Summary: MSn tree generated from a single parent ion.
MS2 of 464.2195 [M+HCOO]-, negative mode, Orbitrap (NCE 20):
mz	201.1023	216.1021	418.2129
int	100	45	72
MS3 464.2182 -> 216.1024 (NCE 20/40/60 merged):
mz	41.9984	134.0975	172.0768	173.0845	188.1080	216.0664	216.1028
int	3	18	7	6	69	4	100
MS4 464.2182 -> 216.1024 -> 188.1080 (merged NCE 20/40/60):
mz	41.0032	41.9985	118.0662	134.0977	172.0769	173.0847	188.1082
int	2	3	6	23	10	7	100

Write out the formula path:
C26H30N3O5- -(C13H16N2O3)-> C13H14NO2- -(CO)-> C12H14NO-
Formula	C25H29N3O3
Smiles	CC(C)c1ccc(NC(=O)C2CC(=O)N(c3cccc(NC(=O)C4CCC4)c3)C2)cc1
Name	1-(3-CYCLOBUTANEAMIDOPHENYL)-5-OXO-N-[4-(PROPAN-2-YL)PHENYL]PYRROLIDINE-3-CARBOXAMIDE
